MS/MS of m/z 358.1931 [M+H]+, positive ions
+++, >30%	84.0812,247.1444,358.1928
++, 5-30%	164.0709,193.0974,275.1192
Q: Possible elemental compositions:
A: C20H24FN3O2 (+1.6 ppm), C12H23N9O4 (-4.1 ppm), C19H32ClNOS (-9.8 ppm); 48 CHNOPSFCl formulas within 10 ppm
Q: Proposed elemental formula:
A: C20H24FN3O2
Q: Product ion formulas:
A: 247.1444 C14H19N2O2+; 193.0974 C10H13N2O2+; 164.0709 C9H10NO2+; 84.0812 C5H10N+
Q: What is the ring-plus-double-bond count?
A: 10
Q: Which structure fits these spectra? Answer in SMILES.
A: O=C(c1coc(C2CCCC2)n1)N1CCC(Nc2ccc(F)cc2)CC1
Q: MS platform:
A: Bruker timsTOF Pro 2
Q: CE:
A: 20 eV
Q: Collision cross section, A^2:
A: 188.1
